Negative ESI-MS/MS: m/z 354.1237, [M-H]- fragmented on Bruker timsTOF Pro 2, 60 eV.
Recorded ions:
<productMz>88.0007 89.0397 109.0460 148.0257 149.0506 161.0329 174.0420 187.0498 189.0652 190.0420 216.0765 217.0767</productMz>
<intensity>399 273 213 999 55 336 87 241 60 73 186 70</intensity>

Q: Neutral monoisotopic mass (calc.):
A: 355.1308
Q: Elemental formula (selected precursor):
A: C17H16F4N3O-
Q: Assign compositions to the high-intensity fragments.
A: 161.0329 C6H4F3N2-, 149.0506 C8H6FN2-, 148.0257 C5H3F3N2-, 109.0460 C7H6F-, 89.0397 C7H5-
Q: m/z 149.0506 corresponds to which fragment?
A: C8H6FN2-
Q: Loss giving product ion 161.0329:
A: C11H12FNO
Q: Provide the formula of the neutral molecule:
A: C17H17F4N3O
Q: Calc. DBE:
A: 9
Q: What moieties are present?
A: amide, benzene ring, piperidine, imidazole, trifluoromethyl, aryl fluoride
Q: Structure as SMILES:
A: Cc1ccc(F)c(C(=O)N2CCCC(c3ncc(C(F)(F)F)[nH]3)C2)c1
